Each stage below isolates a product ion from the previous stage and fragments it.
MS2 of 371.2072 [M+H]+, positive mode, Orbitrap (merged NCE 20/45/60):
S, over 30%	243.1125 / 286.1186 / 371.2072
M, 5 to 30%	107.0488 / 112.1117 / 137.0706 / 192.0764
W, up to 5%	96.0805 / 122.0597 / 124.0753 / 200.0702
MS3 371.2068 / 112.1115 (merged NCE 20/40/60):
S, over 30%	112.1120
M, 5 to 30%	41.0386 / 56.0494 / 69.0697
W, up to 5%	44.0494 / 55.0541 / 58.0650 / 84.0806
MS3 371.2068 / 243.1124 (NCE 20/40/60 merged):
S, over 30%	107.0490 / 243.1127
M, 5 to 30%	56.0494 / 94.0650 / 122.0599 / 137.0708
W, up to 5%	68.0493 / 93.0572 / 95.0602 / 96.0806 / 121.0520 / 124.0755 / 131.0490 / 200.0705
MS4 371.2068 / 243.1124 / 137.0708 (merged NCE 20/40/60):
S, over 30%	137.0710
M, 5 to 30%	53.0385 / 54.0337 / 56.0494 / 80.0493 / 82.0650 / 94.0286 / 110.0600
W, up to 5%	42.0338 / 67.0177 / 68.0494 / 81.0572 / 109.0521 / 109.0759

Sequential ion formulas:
C20H27N4O3+, minus C13H13N3O3 gives C7H14N+
C20H27N4O3+, minus C6H12N2O gives C14H15N2O2+, minus C7H6O gives C7H9N2O+
Question: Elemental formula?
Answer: C20H26N4O3
Question: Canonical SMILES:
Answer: CN1C(=O)NC(c2ccc(O)cc2)C2=C1CN(CCN1CCCCC1)C2=O
